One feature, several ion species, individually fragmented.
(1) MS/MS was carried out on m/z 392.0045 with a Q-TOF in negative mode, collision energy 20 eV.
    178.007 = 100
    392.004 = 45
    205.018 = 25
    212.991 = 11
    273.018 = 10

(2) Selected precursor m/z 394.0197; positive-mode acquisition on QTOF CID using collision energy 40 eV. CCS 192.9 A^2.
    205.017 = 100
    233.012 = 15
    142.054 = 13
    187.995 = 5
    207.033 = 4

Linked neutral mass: 393.0118 from 392.0045 as [M-H]-; 393.0124 from 394.0197 as [M+H]+
1. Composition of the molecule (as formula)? C15H12ClN5O2S2
2. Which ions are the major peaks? from the [M+H]+ precursor, 233.012 C11H6ClN2O2+; 187.995 C5H6N3OS2+
3. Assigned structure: CCSc1nnc(NC(=O)c2nn(-c3cccc(Cl)c3)ccc2=O)s1
